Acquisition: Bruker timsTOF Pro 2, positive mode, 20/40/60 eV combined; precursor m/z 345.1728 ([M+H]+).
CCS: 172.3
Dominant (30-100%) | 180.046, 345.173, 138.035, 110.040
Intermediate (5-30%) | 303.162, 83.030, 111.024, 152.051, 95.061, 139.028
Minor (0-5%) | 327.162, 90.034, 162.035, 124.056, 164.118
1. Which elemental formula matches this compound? C18H21FN4O2
2. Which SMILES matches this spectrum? c1nn(C)cc1CC1CCN(C(=O)c2cc(NC(C)=O)ccc2F)C1
3. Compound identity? N-(4-fluoro-3-{3-[(1-methyl-1H-pyrazol-4-yl)methyl]pyrrolidine-1-carbonyl}phenyl)acetamide
